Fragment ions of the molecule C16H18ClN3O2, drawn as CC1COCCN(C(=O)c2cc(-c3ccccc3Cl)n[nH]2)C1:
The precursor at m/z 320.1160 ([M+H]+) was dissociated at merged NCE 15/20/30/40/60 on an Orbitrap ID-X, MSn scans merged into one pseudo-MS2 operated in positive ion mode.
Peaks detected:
98.0964 50
110.0964 22
114.0338 25
114.0464 31
116.1070 111
122.9996 139
149.0152 232
150.0105 443
177.0215 20
205.0165 117
223.0269 820
248.0586 26
320.1160 999
